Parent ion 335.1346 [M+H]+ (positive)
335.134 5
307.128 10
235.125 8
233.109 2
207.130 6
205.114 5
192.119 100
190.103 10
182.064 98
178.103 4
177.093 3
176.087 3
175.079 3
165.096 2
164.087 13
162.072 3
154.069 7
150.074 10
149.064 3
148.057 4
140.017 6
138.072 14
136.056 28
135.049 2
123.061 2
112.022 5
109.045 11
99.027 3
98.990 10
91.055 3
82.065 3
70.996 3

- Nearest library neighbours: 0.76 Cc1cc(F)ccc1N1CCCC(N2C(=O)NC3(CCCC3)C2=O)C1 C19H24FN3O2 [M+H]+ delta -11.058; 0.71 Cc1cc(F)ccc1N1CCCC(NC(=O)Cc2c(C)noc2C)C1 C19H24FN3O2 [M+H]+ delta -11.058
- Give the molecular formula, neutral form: C16H19FN4OS
- Class-specific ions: 109.045 = fluorobenzyl
- Candidate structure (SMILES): Cc1ccc(F)c(N2CCCC(NC(=O)c3snnc3C)C2)c1
- Instrument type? Bruker timsTOF Pro 2
- Energy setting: stepped 20/40/60 eV
- Collision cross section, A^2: 185.9
